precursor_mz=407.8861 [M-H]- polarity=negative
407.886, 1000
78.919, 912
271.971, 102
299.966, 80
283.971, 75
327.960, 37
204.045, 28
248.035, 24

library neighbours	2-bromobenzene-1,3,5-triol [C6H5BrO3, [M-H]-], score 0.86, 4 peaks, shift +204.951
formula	C15H9Br2NO3
fragments	327.960 C15H7BrNO3-; 299.966 C14H7BrNO2-; 283.971 C14H7BrNO-; 271.971 C13H7BrNO-; 78.919 Br-
name	LC3-mHTT-IN-AN1
smiles	O=C1Nc2ccc(Br)cc2C1=Cc1cc(O)c(O)c(Br)c1
instrument	Orbitrap ID-X, MSn scans merged into one pseudo-MS2
collision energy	NCE 20/40/45/60 merged
